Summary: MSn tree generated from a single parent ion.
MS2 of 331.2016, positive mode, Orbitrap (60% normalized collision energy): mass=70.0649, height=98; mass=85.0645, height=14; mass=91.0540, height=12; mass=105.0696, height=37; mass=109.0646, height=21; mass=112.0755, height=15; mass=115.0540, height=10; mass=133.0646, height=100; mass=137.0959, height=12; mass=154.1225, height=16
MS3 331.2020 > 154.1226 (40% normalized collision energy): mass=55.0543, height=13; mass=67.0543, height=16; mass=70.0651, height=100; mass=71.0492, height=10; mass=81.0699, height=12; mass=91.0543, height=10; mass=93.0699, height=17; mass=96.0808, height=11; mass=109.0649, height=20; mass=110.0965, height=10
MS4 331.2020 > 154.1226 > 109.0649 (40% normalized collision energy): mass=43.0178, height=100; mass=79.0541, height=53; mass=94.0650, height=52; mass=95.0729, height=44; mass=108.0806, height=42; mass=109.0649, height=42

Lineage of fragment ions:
C19H27N2O3+ -(C10H11NO2)-> C9H16NO+ -(C2H7N)-> C7H9O+
Adduct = [M+H]+
Formula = C19H26N2O3
Smiles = CC1(C)C2OCCCC2C1(N)C(=O)NC1c2ccccc2CC1O
